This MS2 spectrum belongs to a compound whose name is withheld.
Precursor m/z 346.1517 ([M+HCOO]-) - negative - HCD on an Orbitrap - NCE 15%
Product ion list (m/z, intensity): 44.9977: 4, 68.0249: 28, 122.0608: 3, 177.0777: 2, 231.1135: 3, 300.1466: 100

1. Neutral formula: C15H19N5O2
2. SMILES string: COc1cccc(NC(=O)N2CCCC2Cn2cncn2)c1
